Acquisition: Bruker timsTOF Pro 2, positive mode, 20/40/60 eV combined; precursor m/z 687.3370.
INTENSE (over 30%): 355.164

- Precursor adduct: [2M+Na]+
- Molecular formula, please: C18H24N2O4
- Which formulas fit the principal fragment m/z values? 355.164 C18H24N2NaO4+
